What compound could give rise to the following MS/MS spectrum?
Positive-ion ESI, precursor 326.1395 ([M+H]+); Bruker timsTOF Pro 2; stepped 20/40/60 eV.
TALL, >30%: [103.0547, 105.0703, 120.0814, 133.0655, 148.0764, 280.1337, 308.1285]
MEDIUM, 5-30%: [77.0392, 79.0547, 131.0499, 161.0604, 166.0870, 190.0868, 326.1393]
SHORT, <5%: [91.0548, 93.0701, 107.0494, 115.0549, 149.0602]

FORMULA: C19H19NO4
GROUPS: carboxylic acid; amide; benzene ring
SMILES: O=C(NCC(C(=O)O)c1ccccc1)C1COc2ccccc2C1
